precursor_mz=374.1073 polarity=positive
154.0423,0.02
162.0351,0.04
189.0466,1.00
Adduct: [M+H]+
Formula: C19H17ClFN3O2
Smiles: COC(CNC(=O)c1c[nH]nc1-c1ccccc1F)c1cccc(Cl)c1
Instrument: Bruker timsTOF Pro 2
Collision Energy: 40 eV
Ccs: 183.8
